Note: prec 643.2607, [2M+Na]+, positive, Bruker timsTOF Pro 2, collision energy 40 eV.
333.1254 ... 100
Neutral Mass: 310.1351
Formula: C15H22N2O3S
